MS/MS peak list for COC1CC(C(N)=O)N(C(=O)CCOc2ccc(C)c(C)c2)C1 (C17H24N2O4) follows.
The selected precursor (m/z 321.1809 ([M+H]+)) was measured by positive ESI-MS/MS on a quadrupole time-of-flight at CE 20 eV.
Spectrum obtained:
100.077 100 C5H10NO+
276.160 64 C16H22NO3+
177.092 26 C11H13O2+
304.156 3 C17H22NO4+
135.081 2 C9H11O+
145.098 2 C6H13N2O2+
